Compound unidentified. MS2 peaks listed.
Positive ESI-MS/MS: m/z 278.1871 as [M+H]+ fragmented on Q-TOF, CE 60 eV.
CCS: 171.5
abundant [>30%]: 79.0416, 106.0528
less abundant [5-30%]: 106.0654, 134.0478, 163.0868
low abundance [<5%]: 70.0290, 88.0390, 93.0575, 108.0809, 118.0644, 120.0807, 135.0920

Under [M+H]+, neutral M equals 278.1871 - 1.0073 = 277.1798 Da.
Candidates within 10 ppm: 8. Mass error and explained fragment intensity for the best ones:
C8H23N9S +0.4 ppm, 53%
C12H24FN3O3 -1.2 ppm, 2%
C15H23N3O2 +2.9 ppm, 98%
C13H28NO3P -3.1 ppm, 2%
C8H20FN9O +8.4 ppm, 94%
C15H23N3O2 accounts for the largest share of fragment intensity and is selected (+2.9 ppm, RDBE 6).
Reading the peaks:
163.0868 C9H11N2O+, loss of C6H13NO
134.0478 C7H6N2O+, loss of C8H18NO
106.0654 C7H8N+, loss of C8H16N2O2
106.0528 C6H6N2+, loss of C9H18NO2
79.0416 C5H5N+, loss of C10H19N2O2
Annotation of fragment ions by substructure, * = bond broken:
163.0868 *C(=O)NC(CC)c1ccncc1
134.0478 *C(=O)NC(*)c1ccncc1
106.0654 *CC(*)c1ccncc1
106.0528 *NC(*)c1ccncc1
The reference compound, c1(C(CC)NC(=O)N2CCOCC2CC)ccncc1, has the formula C15H23N3O2.
